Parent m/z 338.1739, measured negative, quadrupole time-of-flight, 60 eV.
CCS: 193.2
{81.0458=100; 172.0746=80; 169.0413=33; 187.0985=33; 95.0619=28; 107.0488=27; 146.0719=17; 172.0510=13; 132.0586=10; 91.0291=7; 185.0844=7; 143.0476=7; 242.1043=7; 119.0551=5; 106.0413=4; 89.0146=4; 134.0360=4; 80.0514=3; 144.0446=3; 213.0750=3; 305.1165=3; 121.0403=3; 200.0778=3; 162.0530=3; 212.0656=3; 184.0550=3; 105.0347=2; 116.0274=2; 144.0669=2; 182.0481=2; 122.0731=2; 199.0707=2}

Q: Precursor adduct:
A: [M-H]-
Q: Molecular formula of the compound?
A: C17H21N7O
Q: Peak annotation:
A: 187.0985 C10H11N4-, 95.0619 C5H7N2-, 81.0458 C4H5N2-
Q: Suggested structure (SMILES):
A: Cc1cc(C)n(-c2ccc(NC(=O)N(C)Cc3cnn(C)c3)cn2)n1
